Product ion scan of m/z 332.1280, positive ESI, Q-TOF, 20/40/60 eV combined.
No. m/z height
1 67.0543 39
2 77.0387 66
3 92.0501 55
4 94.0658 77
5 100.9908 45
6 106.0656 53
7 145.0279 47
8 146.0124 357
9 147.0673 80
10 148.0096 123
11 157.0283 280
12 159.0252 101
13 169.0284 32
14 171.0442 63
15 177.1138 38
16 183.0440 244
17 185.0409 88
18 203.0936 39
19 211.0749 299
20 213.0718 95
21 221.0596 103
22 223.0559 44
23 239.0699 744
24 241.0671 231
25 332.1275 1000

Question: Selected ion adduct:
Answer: [M+H]+
Question: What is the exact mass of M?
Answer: 331.1200
Question: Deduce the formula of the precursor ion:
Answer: C16H19ClN5O+
Question: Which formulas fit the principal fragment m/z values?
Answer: 239.0699 C10H12ClN4O+; 211.0749 C9H12ClN4+; 157.0283 C5H6ClN4+
Question: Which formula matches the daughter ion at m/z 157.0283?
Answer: C5H6ClN4+
Question: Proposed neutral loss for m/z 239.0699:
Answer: C6H7N
Question: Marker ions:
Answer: 77.0387 = phenyl
Question: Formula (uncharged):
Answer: C16H18ClN5O
Question: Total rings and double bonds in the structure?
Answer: 10
Question: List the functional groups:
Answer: amide, aniline nitrogen, benzene ring, piperidine, pyrimidine, aryl chloride
Question: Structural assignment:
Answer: Nc1ncnc(N2CCCC(C(=O)Nc3ccccc3)C2)c1Cl
